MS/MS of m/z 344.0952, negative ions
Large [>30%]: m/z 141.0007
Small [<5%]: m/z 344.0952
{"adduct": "[M-H]-", "candidate_formulas": "C11H22ClFN3O4P (+1.2 ppm), C18H19NO4S (-2.9 ppm), C16H13F2N5O2 (-3.6 ppm); 39 CHNOPSFCl formulas within 5 ppm", "formula": "C18H19NO4S", "precursor_ion": "C18H18NO4S-", "smiles": "CC(=O)c1cccc(NC(=O)CCCS(=O)(=O)c2ccccc2)c1", "name": "N-(3-acetylphenyl)-4-(benzenesulfonyl)butanamide", "instrument": "Orbitrap ID-X", "collision_energy": "NCE 20"}
